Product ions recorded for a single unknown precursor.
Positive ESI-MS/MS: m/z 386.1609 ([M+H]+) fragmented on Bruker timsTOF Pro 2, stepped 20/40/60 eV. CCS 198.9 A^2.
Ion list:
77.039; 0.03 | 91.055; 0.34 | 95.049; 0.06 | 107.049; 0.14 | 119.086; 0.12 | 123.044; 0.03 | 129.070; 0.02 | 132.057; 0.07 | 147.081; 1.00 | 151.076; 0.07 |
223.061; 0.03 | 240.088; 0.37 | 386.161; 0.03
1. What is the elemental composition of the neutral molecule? C21H23NO6
2. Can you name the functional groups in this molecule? carboxylic acid; amide; benzene ring
3. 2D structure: O(CC)c1cc(C(=O)NC2CCCOc3ccccc32)ccc1OCC(=O)O
4. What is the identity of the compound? 2-{2-ethoxy-4-[(2,3,4,5-tetrahydro-1-benzoxepin-5-yl)carbamoyl]phenoxy}acetic acid
